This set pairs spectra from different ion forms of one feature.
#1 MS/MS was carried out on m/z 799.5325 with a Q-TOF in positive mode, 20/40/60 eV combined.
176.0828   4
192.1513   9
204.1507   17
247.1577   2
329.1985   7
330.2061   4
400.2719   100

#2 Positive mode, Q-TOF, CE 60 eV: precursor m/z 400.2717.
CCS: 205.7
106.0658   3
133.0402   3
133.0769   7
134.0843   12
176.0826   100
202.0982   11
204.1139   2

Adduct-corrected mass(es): 399.2626 from 799.5325 as [2M+H]+; 399.2644 from 400.2717 as [M+H]+.
Q: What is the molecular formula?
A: C22H33N5O2
Q: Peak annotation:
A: from the [2M+H]+ precursor, 400.2719 C22H34N5O2+, 329.1985 C18H25N4O2+, 204.1507 C12H18N3+, 192.1513 C11H18N3+, 176.0828 C9H10N3O+
Q: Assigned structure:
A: CCN1CCN(c2ccc(CNC(=O)N3CC4(CCC4)C4COCC43)cn2)CC1
